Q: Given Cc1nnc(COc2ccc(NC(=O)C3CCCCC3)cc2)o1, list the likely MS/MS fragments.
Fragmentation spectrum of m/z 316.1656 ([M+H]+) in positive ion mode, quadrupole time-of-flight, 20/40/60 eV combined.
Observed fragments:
- dominant, >30%: 109.053 [C6H7NO+]; 316.166 [C17H22N3O3+]
- intermediate, 5-30%: 80.050 [C5H6N+]; 83.086 [C6H11+]; 98.048 [C4H6N2O+]; 108.045 [C6H6NO+]; 147.056 [C8H7N2O+]; 206.094 [C10H12N3O2+]; 219.126 [C13H17NO2+]
- minor, <5%: 99.056 [C4H7N2O+]; 111.081 [C7H11O+]; 122.061 [C7H8NO+]; 298.156 [C17H20N3O2+]
Ion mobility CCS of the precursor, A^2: 180.2
